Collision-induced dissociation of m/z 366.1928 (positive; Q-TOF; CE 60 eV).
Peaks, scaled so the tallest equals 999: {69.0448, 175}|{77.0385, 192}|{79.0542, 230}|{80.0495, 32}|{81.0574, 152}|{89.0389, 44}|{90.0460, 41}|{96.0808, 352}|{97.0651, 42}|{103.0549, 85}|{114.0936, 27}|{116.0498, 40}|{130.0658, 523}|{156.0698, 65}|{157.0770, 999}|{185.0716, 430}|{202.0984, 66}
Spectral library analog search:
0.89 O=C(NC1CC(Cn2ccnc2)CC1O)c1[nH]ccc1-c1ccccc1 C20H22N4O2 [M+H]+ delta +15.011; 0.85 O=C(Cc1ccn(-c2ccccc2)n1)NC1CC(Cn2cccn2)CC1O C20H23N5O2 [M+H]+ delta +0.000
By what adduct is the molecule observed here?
[M+H]+
Suggest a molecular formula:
C20H23N5O2
Structure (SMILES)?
O=C(Cc1ccc(-n2ccnc2)cc1)NC1CC(Cn2ccnc2)CC1O
